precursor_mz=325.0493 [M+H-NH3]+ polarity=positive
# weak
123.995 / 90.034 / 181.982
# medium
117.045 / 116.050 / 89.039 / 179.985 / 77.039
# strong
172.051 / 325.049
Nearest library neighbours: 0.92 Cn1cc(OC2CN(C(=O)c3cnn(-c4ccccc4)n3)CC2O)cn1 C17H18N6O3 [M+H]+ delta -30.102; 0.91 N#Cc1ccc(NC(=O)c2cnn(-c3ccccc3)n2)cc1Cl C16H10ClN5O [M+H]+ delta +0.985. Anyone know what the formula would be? C16H12ClN5O2. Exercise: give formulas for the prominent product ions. 179.985 C8H3ClNO2+; 172.051 C9H6N3O+; 123.995 C6H3ClN+; 117.045 C7H5N2+; 77.039 C6H5+. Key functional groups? amide; benzene ring; aryl chloride. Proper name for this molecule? N-(2-carbamoyl-3-chlorophenyl)-2-phenyl-2H-1,2,3-triazole-4-carboxamide. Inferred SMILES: NC(=O)c1c(Cl)cccc1NC(=O)c1cnn(-c2ccccc2)n1. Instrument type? Bruker timsTOF Pro 2. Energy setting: stepped 20/40/60 eV. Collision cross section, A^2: 171.6.
